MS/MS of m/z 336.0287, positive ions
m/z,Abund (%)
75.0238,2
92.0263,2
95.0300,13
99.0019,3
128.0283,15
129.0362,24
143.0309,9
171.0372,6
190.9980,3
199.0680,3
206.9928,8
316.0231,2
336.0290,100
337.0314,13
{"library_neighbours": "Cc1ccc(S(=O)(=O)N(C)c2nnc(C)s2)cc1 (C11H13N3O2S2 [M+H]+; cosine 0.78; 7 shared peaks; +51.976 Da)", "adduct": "[M+H]+", "neutral_mass": "335.0210", "candidate_formulas": "C13H15ClFNO2S2 (-0.8 ppm), C11H11F2N3O3S2 (+1.3 ppm), C9H8F2N5O5P (-5.0 ppm); 99 CHNOPSFCl formulas within 10 ppm", "formula": "C11H11F2N3O3S2", "groups": "sulfonamide; benzene ring", "smiles": "Cc1nnc(N(C)S(=O)(=O)c2ccc(OC(F)F)cc2)s1", "instrument": "Bruker timsTOF Pro 2", "collision_energy": "stepped 20/40/60 eV", "ccs": "166.7"}
